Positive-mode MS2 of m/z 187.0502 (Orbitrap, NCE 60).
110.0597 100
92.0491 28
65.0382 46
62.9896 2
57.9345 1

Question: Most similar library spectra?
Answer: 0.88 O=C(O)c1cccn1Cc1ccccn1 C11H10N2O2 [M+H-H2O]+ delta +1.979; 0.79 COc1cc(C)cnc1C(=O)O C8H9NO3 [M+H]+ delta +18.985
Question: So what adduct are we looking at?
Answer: [M+H-H2O]+
Question: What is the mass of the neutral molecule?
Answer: 204.0535
Question: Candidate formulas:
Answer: C10H8N2O3 (0.0 ppm), C7H12ClF3O (+3.0 ppm), C6H12F3O2P (+3.9 ppm); 6 CHNOPSFCl formulas within 5 ppm
Question: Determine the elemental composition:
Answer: C10H8N2O3
Question: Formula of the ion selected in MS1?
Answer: C10H7N2O2+
Question: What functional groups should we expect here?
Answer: carboxylic acid, pyridine, pyrimidine
Question: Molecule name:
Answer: 9-METHYL-4-OXO-4H-PYRIDO[1,2-A]PYRIMIDINE-3-CARBOXYLIC ACID
Question: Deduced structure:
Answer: Cc1cccn2c(=O)c(C(=O)O)cnc12
